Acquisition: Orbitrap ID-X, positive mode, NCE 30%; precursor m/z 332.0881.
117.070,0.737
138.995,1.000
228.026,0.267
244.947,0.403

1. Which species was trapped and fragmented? [M+H]+
2. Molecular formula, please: C18H18ClNOS
3. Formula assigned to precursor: C18H19ClNOS+
4. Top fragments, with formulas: 228.026 C10H11ClNOS+, 138.995 C7H4ClO+, 117.070 C9H9+
5. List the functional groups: amide, thioether, benzene ring, aryl chloride
6. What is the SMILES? O=C(c1ccccc1Cl)N1CCSC(c2ccccc2)CC1
